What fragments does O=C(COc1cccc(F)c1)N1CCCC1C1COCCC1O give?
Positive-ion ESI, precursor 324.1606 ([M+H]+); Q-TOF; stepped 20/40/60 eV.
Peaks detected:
77.0398:7 79.0558:3 83.0744:4[C5H9N+] 91.0550:3 95.0302:33[C6H4F+] 97.0458:15[C6H6F+] 105.0718:3 108.0812:7[C7H10N+] 122.0969:4[C8H12N+] 124.1120:3[C8H14N+] 125.0406:40[C7H6FO+] 136.1125:7[C9H14N+] 137.0966:4[C9H13O+] 154.1239:3[C9H16NO+] 194.0985:27[C11H13FNO+] 195.1273:4 222.0931:37[C12H13FNO2+] 276.1391:8[C16H19FNO2+] 306.1502:100[C17H21FNO3+] 324.1610:76[C17H23FNO4+]
CCS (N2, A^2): 173.4
